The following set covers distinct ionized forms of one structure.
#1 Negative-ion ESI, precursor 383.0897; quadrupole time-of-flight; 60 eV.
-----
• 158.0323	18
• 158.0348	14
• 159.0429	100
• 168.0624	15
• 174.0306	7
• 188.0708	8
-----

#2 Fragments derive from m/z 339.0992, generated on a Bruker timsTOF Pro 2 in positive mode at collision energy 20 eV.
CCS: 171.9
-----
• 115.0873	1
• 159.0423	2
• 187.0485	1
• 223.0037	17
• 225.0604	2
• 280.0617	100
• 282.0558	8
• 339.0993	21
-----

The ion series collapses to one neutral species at 338.0915 from 383.0897 as [M+HCOO]-; 338.0919 from 339.0992 as [M+H]+.
FORMULA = C13H17F3N2O3S
FRAGMENTS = from the [M+H]+ precursor, 280.0617 C11H13F3NO2S+, 223.0037 C8H6F3O2S+
SMILES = CCN(CC(=O)NC)S(=O)(=O)c1ccc(C)c(C(F)(F)F)c1
